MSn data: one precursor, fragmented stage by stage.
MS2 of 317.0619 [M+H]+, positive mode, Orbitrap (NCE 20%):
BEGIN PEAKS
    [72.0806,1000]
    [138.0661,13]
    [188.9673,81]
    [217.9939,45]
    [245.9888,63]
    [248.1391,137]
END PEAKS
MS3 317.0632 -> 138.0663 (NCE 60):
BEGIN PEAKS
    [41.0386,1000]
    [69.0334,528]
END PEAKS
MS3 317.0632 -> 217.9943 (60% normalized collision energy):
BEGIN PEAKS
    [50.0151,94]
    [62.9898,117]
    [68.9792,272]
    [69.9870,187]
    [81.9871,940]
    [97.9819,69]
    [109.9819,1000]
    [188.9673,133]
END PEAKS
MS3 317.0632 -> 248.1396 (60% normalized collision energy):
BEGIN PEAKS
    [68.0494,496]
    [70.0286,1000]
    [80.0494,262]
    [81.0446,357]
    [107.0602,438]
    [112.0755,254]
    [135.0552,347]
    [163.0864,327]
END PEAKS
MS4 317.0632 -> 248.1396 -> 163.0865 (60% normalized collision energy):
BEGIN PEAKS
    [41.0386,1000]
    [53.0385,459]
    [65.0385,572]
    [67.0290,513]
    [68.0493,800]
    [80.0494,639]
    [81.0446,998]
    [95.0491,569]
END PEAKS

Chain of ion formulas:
C12H17N2O4S2+ -(C5H9NO)-> C7H8NO3S2+
1. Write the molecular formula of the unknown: C12H16N2O4S2
2. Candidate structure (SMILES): C(NC(=O)c1csc(S(C)(=O)=O)c1)C(=O)N1CCCC1
